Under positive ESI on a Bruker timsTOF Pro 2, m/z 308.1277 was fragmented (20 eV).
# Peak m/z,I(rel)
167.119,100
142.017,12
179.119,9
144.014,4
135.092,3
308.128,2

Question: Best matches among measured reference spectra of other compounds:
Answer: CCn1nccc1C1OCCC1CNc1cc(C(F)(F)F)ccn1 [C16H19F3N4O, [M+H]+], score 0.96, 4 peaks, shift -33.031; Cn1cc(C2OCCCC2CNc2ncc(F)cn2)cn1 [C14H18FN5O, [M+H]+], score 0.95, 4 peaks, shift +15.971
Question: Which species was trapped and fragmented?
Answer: [M+H]+
Question: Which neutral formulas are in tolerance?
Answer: C14H18ClN5O (+1.4 ppm), C12H23ClN3O2P (-4.0 ppm), C8H20ClF2N5O3 (-6.0 ppm), C9H20F3N3O3S (+8.7 ppm), C17H14FN5 (-9.4 ppm); 39 CHNOPSFCl formulas within 10 ppm
Question: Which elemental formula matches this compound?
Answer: C14H18ClN5O
Question: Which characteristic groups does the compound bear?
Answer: pyrazole; pyrimidine; aryl chloride
Question: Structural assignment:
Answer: Cn1cc(C2OCCCC2CNc2ncc(Cl)cn2)cn1
